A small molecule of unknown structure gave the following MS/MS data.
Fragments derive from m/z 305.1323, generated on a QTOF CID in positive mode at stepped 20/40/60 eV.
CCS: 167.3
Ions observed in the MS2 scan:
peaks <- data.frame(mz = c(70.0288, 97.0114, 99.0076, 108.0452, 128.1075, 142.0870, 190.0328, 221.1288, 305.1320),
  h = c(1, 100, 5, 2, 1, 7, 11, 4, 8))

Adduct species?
[M+H]+
Determine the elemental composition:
C16H20N2O2S
Candidate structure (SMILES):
CC1(C)CN(C(=O)c2cccn2Cc2cccs2)CCO1
